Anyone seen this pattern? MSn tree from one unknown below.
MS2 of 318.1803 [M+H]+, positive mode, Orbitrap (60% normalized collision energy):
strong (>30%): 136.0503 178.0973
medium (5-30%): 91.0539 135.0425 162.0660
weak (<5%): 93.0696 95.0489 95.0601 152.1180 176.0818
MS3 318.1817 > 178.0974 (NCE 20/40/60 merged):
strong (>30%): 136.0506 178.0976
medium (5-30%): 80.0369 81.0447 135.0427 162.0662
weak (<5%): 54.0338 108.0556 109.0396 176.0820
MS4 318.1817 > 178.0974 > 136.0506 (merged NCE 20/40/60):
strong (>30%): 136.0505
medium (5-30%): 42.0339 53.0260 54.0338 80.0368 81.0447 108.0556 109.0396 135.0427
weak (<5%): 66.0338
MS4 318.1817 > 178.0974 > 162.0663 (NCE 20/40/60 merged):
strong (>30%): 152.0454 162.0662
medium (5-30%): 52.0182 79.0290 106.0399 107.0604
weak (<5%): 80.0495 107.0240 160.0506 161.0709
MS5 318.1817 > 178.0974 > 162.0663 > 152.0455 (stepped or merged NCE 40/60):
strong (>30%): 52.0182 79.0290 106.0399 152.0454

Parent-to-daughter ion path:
C17H24N3O3+ -(C8H12O2)-> C9H12N3O+ -(C3H6)-> C6H6N3O+
C17H24N3O3+ -(C8H12O2)-> C9H12N3O+ -(CH4)-> C8H8N3O+
Molecular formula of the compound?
C17H23N3O3
Can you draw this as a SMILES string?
CC(C)Cc1ncc(NC(=O)C2(C(=O)O)CC3(CCC3)C2)cn1
